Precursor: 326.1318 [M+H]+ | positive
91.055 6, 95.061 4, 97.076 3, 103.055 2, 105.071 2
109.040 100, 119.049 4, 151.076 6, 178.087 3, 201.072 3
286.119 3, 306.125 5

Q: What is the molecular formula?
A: C15H17F2N3O3
Q: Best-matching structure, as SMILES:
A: COc1cc(CCNC(=O)c2cnn(C)c2)ccc1OC(F)F
Q: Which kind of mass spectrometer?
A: Bruker timsTOF Pro 2
Q: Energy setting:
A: 20/40/60 eV combined
Q: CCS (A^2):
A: 169.3
